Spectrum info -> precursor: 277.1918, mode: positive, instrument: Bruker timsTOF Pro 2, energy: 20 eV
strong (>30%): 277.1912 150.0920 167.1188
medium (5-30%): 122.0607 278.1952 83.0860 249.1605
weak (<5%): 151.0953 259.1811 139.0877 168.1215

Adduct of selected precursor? [M+H]+
Chemical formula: C16H24N2O2
Write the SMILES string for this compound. C=C(C)CC(C)C(=O)NCCc1cccc(OCC)n1
